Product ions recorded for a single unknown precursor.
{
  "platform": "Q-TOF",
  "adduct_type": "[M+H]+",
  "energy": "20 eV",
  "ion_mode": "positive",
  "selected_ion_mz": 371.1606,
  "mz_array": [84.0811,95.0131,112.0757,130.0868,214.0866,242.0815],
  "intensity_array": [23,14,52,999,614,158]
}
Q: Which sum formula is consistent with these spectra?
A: C20H22N2O5
Q: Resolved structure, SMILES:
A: O=C(NC(Cc1ccccc1)C(=O)N1CCCC(C(=O)O)C1)c1ccco1
Q: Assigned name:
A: 1-{2-[(furan-2-yl)formamido]-3-phenylpropanoyl}piperidine-3-carboxylic acid
